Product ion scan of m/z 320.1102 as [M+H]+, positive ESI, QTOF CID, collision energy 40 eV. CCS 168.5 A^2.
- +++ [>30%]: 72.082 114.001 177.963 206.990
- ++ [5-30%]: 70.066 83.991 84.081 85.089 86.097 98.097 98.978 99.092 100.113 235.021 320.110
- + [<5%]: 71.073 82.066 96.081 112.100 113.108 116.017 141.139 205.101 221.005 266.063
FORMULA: C12H21N3O3S2
SMILES: CCC1CN(C)CCCN1S(=O)(=O)c1cc(OC)ns1
NAME: 2-ethyl-1-[(3-methoxy-1,2-thiazol-5-yl)sulfonyl]-4-methyl-1,4-diazepane
